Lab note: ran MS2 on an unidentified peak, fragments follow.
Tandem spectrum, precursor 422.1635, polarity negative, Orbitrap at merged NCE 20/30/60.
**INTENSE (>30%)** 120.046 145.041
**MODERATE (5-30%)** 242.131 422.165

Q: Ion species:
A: [M-H]-
Q: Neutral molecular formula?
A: C22H22FN5O3
Q: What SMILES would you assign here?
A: NC(=O)c1cc(NC(=O)N2CCCCCC2c2noc(-c3ccccc3)n2)ccc1F
